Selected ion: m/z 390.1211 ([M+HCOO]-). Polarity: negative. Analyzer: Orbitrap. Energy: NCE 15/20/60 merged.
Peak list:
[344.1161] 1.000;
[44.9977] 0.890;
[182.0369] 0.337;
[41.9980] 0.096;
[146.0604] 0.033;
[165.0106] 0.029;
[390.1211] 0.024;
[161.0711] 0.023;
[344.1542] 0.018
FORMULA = C18H20ClN3O2
DIAGNOSTIC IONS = 41.9980 = cyanate
GROUPS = amide; benzene ring; aryl chloride
SMILES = Cn1nc2c(cc1=O)CC(NC(=O)CCc1cccc(Cl)c1)CC2
